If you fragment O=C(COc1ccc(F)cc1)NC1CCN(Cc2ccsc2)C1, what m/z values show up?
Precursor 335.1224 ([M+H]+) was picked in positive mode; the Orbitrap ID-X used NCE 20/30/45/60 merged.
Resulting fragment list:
68.0491 4
97.0104 100
154.0556 3
155.0636 2
181.0430 10
195.0951 5
237.1031 4
335.1222 75
